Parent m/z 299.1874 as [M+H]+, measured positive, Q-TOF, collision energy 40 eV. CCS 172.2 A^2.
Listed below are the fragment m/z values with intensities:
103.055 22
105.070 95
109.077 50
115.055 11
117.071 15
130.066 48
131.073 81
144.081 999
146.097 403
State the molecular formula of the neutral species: C17H22N4O. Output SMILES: Cc1n[nH]c(C)c1CC(=O)NC1CN(C)Cc2ccccc21. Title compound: 2-(3,5-dimethyl-1H-pyrazol-4-yl)-N-(2-methyl-1,2,3,4-tetrahydroisoquinolin-4-yl)acetamide.
